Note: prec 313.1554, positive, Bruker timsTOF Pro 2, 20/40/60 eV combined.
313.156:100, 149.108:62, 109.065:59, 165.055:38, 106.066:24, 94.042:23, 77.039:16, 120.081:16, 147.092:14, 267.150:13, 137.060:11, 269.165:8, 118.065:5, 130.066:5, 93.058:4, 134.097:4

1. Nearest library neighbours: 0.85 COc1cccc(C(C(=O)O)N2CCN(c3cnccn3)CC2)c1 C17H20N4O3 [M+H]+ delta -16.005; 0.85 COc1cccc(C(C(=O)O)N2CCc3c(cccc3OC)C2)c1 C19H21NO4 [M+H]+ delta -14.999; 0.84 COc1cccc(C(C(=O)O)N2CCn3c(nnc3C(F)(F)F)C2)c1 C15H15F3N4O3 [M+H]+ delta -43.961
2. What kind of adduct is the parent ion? [M+H]+
3. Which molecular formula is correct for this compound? C18H20N2O3
4. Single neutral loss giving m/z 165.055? C9H12N2
5. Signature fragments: 77.039 = phenyl
6. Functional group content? carboxylic acid, methoxy, tertiary amine, benzene ring, pyridine, pyrrolidine
7. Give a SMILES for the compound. COc1cccc(C(C(=O)O)N2CCC(c3cccnc3)C2)c1
